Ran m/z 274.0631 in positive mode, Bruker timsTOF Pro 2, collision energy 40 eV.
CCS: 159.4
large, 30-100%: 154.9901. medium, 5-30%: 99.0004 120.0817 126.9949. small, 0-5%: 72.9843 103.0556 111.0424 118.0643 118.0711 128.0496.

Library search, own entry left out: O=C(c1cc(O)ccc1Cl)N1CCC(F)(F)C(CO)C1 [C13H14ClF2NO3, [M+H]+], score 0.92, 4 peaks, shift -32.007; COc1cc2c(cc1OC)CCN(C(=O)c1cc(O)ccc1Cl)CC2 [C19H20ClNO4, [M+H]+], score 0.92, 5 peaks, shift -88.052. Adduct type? [M+H]+. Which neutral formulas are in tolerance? C15H12ClNO2 (+0.6 ppm), C13H8FN3O3 (+3.1 ppm), C13H8F5N (-6.8 ppm), C13H11ClF3N (+9.6 ppm), C8H11N5O4S (+9.7 ppm); 36 CHNOPSFCl formulas within 10 ppm. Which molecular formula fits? C15H12ClNO2. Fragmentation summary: 154.9901 C7H4ClO2+, 126.9949 C6H4ClO+, 120.0817 C8H10N+, 99.0004 C5H4Cl+. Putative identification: 2-chloro-4-(2,3-dihydro-1H-indole-1-carbonyl)phenol. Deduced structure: O=C(c1ccc(O)c(Cl)c1)N1CCc2ccccc21.
